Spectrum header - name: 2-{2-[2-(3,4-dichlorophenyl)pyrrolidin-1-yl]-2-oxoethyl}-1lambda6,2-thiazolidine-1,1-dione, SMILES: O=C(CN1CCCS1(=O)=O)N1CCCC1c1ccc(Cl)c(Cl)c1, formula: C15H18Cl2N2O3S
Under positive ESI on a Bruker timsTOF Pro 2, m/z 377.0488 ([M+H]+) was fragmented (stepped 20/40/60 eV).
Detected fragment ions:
Peak m/z  abundance
127.055  0.031
128.063  0.043
129.070  0.121
134.028  1.000
158.977  0.053
163.032  0.055
164.039  0.124
179.049  0.086
191.049  0.079
199.008  0.219
377.050  0.978
CCS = 183.6
